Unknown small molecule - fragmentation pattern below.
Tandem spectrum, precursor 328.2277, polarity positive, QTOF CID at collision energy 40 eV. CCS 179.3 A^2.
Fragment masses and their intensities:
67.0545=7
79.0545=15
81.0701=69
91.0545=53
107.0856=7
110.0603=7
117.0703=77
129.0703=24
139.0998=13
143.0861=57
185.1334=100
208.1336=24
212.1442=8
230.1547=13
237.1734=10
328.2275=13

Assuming [M+H]+, what neutral mass results? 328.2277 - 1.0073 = 327.2204 Da.
The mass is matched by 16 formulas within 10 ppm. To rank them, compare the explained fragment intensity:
C21H29NO2 +1.8 ppm, 100%
C14H26FN7O +6.5 ppm, 61%
C14H29N7S -0.3 ppm, 54%
C16H27F2N5 -9.3 ppm, 47%
C19H28F3N +9.3 ppm, 47%
In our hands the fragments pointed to C21H29NO2: +1.8 ppm, RDBE 8.
Fragment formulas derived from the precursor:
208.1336 C12H18NO2+, loss of C9H12
185.1334 C14H17+, loss of C7H13NO2
129.0703 C10H9+, loss of C11H21NO2
117.0703 C9H9+, loss of C12H21NO2
91.0545 C7H7+, loss of C14H23NO2; benzyl/tropylium
81.0701 C6H9+, loss of C15H21NO2
79.0545 C6H7+, loss of C15H23NO2
These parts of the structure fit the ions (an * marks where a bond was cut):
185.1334 *C1(Cc2ccccc2)CC2CCC1C2
91.0545 *Cc1ccccc1
79.0545 *c1ccccc1
Verdict: c1cccc(CC2(C(=O)NC3CCC(O)CC3)CC3CCC2C3)c1 (formula C21H29NO2).
